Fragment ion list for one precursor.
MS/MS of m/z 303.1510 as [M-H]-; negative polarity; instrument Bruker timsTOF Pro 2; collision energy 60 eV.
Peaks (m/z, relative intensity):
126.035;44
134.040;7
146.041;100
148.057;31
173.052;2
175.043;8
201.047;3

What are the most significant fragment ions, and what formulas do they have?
148.057 C9H7FN-, 146.041 C9H5FN-, 134.040 C8H5FN-, 126.035 C9H4N-
State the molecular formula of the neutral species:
C17H21FN2O2
From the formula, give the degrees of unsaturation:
8
Structure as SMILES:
CC(C)OC1CC(NC(=O)Cc2c[nH]c3cc(F)ccc23)C1
Name:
2-(6-fluoro-1H-indol-3-yl)-N-[(1s,3s)-3-(propan-2-yloxy)cyclobutyl]acetamide
